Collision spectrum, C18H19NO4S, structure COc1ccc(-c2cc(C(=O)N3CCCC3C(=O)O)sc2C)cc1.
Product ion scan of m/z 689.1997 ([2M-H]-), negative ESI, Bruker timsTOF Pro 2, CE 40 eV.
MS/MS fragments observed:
- s over 30%: 300.1068 [C17H18NO2S-],344.0968 [C18H18NO4S-]
- m 5 to 30%: 203.0534 [C12H11OS-]
- w up to 5%: 154.0333 [C7H8NOS-]
